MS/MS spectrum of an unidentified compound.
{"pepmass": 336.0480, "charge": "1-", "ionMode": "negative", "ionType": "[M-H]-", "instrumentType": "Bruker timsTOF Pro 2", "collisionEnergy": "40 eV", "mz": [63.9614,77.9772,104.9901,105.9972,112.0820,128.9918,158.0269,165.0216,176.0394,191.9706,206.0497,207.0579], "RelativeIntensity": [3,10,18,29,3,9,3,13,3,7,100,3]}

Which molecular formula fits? C13H17ClFNO4S. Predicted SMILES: CC(NS(=O)(=O)CC1COCOC1)c1c(F)cccc1Cl. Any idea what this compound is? N-[1-(2-chloro-6-fluorophenyl)ethyl]-1-(1,3-dioxan-5-yl)methanesulfonamide.
